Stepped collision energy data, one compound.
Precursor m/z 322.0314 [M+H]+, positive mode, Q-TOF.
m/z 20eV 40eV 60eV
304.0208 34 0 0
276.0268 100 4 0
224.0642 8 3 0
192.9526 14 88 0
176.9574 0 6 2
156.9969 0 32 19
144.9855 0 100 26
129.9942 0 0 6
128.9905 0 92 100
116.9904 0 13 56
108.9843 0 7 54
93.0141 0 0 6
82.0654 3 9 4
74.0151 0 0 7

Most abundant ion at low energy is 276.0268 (C11H12ClFNO2S+); at high energy it is 128.9905 (C6H3ClF+).
fragments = 304.0208 C12H12ClFNO3S+, 276.0268 C11H12ClFNO2S+, 192.9526 C6H3ClFO2S+, 128.9905 C6H3ClF+, 108.9843 C6H2Cl+
formula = C12H13ClFNO4S
smiles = CC1CN(S(=O)(=O)c2c(F)cccc2Cl)CC1C(=O)O
